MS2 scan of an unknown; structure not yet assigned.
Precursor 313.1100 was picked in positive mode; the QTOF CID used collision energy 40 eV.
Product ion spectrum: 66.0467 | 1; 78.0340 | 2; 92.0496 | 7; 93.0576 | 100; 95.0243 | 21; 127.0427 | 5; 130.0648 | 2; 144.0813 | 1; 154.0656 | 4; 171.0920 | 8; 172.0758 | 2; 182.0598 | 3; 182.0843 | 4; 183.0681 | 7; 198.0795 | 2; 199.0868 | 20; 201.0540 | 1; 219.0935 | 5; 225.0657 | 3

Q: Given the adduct [M+H]+, what is the neutral mass? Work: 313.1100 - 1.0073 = 312.1027 Da.
50 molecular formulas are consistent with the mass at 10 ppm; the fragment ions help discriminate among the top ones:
C9H13FN10S -0.7 ppm, 100%
C16H13FN4O2 +1.5 ppm, 100%
C11H14ClFN8 +4.2 ppm, 100%
C9H10F2N10O +6.4 ppm, 100%
Peak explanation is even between C16H13FN4O2 and C9H13FN10S. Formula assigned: C16H13FN4O2 (+1.5 ppm, RDBE 12).
Proposed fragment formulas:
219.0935 C12H12FN2O+, loss of C4H2N2O
199.0868 C12H11N2O+, loss of C4H3FN2O
182.0843 C12H10N2+, loss of C4H4FN2O2
171.0920 C11H11N2+, loss of C5H3FN2O2
154.0656 C11H8N+, loss of C5H6FN3O2
95.0243 C4H3N2O+, loss of C12H11FN2O
92.0496 C6H6N+, loss of C10H8FN3O2
Pieces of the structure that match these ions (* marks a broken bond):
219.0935 *Nc1ccc(OCc2ccccn2)c(F)c1
199.0868 *Nc1ccc(OCc2ccccn2)c(*)c1
95.0243 *C(=O)c1cnc[nH]1
92.0496 *Cc1ccccn1
It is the C16H13FN4O2 compound drawn as O=C(Nc1ccc(OCc2ccccn2)c(F)c1)c1cnc[nH]1.
